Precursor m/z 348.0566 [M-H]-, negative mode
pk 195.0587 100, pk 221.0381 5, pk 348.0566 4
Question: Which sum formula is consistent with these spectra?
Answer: C16H16ClN3O2S
Question: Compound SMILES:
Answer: C(=O)(NNC(=O)c1csc2c1CCCC2)Nc1cccc(Cl)c1
Question: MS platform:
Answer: Orbitrap ID-X
Question: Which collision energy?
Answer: NCE 20%
